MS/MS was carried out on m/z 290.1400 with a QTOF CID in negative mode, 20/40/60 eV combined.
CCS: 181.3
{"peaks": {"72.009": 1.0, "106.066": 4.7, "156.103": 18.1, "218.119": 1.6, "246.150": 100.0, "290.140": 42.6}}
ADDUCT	[M-H]-
FORMULA	C16H21NO4
SMILES	Cc1ccc(NC(=O)C2OCCC2C(C)C)cc1C(=O)O
